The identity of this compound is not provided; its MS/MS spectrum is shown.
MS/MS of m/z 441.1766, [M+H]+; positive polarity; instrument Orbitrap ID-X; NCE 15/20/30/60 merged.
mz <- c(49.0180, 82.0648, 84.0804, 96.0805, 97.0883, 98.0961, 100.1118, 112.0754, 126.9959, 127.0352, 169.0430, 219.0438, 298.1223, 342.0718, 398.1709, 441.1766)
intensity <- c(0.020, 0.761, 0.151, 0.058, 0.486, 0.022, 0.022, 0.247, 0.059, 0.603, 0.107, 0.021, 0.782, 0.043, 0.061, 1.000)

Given [M+H]+, one obtains M = 441.1766 - 1.0073 = 440.1693 Da.
Formula: C20H26F2N4O3S, -0.1 ppm, RDBE 9 (one of 104 candidates at 5 ppm).
The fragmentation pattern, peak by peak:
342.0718 C14H14F2N3O3S+, loss of C6H13N
298.1223 C13H20N3O3S+, loss of C7H7F2N
127.0352 C7H5F2+, loss of C13H22N4O3S
97.0883 C6H11N+, loss of C14H16F2N3O3S
96.0805 C6H10N+, loss of C14H17F2N3O3S
84.0804 C5H10N+, loss of C15H17F2N3O3S; tetrahydropyridinium (piperidine type)
82.0648 C5H8N+, loss of C15H19F2N3O3S
Structure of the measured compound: N-[(2,4-DIFLUOROPHENYL)METHYL]-3-[(4-METHYLPIPERIDIN-1-YL)SULFONYL]-1-PROPYL-1H-PYRAZOLE-4-CARBOXAMIDE, C20H26F2N4O3S, S(=O)(=O)(c1nn(CCC)cc1C(=O)NCc1ccc(F)cc1F)N1CCC(C)CC1.
